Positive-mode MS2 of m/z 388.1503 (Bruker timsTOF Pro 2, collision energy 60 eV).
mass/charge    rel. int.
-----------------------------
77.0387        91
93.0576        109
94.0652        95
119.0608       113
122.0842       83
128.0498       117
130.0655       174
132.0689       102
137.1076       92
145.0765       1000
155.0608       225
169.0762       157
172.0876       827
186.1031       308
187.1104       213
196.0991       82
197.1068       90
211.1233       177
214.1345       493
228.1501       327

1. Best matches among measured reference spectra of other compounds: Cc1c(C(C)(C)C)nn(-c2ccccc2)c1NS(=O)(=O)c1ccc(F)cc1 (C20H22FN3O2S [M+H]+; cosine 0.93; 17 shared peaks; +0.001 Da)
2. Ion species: [M+H]+
3. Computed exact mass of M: 387.1417
4. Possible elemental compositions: C17H21ClF3N5 (-1.9 ppm), C20H22FN3O2S (+3.5 ppm), C22H23ClFNO2 (+7.5 ppm), C14H27F2N3O3S2 (-8.2 ppm); 108 CHNOPSFCl formulas within 10 ppm
5. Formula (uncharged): C20H22FN3O2S
6. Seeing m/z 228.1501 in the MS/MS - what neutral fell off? C6H5FO2S
7. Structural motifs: sulfonamide, benzene ring, pyrazole, aryl fluoride
8. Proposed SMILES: Fc1cccc(S(=O)(=O)Nc2c(C)c(C(C)(C)C)nn2-c2ccccc2)c1
